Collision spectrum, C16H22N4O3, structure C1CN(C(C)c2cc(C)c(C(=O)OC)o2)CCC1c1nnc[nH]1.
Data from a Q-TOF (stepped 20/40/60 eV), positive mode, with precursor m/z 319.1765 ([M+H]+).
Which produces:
strong (>30%): 153.114 [C7H13N4+] 167.071 [C9H11O3+]
medium (5-30%): 77.040 [C6H5+] 79.056 [C6H7+] 107.050 [C7H7O+] 151.099 [C7H11N4+] 319.178 [C16H23N4O3+]
weak (<5%): 139.076 [C8H11O2+]
CCS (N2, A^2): 172.6
